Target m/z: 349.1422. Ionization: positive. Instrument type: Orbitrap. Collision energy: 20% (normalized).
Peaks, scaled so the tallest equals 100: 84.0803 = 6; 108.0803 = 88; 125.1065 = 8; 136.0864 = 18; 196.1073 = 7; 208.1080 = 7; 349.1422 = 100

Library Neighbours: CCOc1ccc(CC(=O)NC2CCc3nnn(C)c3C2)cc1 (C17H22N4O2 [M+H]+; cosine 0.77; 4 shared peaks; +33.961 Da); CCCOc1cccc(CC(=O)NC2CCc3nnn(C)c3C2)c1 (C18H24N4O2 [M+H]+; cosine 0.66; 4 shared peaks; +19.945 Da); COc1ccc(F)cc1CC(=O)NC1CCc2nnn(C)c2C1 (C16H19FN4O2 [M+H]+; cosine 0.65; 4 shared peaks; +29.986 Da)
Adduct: [M+H]+
Formula: C17H21ClN4O2
Smiles: CCOc1c(Cl)cccc1CC(=O)NC1CCc2nnn(C)c2C1
